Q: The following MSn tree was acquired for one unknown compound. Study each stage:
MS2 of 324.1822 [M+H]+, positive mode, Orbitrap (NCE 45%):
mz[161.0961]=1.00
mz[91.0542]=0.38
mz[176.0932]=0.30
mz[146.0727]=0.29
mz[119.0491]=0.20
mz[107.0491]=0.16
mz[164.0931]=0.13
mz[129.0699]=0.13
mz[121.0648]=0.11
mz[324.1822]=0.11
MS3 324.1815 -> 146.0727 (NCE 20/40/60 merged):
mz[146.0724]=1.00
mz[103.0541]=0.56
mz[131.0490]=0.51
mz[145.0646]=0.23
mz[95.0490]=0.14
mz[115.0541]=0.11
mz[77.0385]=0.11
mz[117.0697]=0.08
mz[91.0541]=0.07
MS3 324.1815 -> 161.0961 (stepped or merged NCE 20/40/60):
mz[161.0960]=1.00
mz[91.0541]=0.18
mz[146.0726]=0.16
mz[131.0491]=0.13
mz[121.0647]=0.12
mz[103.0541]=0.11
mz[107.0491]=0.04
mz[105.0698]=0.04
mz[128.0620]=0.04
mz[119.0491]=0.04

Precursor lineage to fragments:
C18H22N5O+ -(C8H12N5)-> C10H10O+
C18H22N5O+ -(C7H9N5)-> C11H13O+
1. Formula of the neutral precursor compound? C18H21N5O
2. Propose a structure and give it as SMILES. COc1cccc(C2CCCN2c2nc(C)nc3c2cnn3C)c1
